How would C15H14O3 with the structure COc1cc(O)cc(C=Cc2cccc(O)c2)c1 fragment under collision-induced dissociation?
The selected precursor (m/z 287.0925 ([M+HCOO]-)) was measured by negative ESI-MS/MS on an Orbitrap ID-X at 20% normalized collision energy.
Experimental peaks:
44.9978; 51% | 151.0034; 2% | 241.0861; 100% (C15H13O3-)
